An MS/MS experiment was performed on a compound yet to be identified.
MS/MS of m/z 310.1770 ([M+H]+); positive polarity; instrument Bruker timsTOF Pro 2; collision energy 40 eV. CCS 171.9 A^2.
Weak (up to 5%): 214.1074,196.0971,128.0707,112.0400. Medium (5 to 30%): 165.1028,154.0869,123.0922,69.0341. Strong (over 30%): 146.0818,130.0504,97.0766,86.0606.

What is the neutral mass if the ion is [M+H]+? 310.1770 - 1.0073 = 309.1697 Da.
Filtering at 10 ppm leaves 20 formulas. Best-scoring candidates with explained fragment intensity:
C12H24FN3O5 -0.9 ppm, 76%
C15H23N3O4 +2.8 ppm, 100%
C13H25F2N3OS +3.5 ppm, 75%
C9H24N7O3P +6.1 ppm, 93%
C12H27N3O4S -8.1 ppm, 76%
Most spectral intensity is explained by C15H23N3O4; it sits at +2.8 ppm with RDBE 6.
Taking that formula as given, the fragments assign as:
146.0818 C6H12NO3+, loss of C9H12N2O
130.0504 C5H8NO3+, loss of C10H16N2O
123.0922 C7H11N2+, loss of C8H13NO4
97.0766 C5H9N2+, loss of C10H15NO4
86.0606 C4H8NO+, loss of C11H16N2O3
Annotated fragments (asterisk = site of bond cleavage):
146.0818 *N1CCOCC1CC(=O)O
123.0922 *C(C)n1nc(C)cc1C
97.0766 *n1nc(C)cc1C
86.0606 *C1COCCN1*
Annotation: Cc1cc(C)n(C(C)CC(=O)N2CCOCC2CC(=O)O)n1, C15H23N3O4
